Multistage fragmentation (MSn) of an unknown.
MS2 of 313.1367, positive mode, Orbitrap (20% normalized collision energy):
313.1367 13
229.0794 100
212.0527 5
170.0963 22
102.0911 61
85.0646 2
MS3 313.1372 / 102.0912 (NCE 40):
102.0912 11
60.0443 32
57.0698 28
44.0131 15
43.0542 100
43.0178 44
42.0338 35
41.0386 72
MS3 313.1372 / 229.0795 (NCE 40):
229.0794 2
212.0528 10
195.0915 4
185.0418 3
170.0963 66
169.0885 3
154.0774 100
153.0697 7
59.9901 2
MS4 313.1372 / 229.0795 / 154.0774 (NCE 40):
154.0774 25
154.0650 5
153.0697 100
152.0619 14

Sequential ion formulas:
C18H21N2OS+, minus C13H9NS gives C5H12NO+
C18H21N2OS+, minus C5H8O gives C13H13N2S+, minus CH3N2S gives C12H10+
Adduct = [M+H]+
Formula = C18H20N2OS
Smiles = CC(C)CC(=O)NC(=S)Nc1ccc2c3c(cccc13)CC2
